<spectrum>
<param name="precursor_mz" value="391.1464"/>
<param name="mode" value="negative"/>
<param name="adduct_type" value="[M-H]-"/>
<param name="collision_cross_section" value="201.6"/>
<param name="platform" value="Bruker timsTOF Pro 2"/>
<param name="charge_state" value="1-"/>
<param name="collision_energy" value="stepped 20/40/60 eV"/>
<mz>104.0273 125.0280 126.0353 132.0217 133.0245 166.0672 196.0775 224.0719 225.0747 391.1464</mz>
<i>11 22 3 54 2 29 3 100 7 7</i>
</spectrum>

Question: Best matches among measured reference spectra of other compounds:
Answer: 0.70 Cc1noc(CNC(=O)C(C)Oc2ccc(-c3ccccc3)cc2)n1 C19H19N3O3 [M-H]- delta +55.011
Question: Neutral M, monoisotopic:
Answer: 392.1536
Question: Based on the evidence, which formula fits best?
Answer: C23H21FN2O3
Question: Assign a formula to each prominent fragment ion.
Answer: 224.0719 C14H10NO2-; 196.0775 C10H11FNO2-; 166.0672 C9H9FNO-; 132.0217 C8H4O2-; 125.0280 C6H4FNO-; 104.0273 C7H4O-
Question: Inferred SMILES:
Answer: CC1CN(C(=O)Cc2cccc(OCc3cccnc3)c2)c2ccc(F)cc2O1
